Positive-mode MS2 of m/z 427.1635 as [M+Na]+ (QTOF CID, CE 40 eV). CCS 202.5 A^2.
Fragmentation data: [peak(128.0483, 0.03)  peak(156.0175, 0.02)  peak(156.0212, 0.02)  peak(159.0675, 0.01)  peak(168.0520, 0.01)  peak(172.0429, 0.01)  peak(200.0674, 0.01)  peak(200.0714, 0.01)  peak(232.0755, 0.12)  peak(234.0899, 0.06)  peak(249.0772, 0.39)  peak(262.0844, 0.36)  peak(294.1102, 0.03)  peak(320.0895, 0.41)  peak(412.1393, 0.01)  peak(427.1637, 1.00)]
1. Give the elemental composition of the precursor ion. C24H24N2NaO4+
2. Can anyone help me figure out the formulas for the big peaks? 320.0895 C17H15NNaO4+, 262.0844 C15H13NNaO2+, 249.0772 C14H12NNaO2+, 234.0899 C14H13NNaO+, 128.0483 C9H6N+
3. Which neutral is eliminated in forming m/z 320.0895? C7H9N
4. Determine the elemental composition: C24H24N2O4
5. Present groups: amide, methoxy, benzene ring
6. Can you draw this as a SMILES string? COc1ccc(C)cc1NC(=O)COc1ccccc1C(=O)NCc1ccccc1
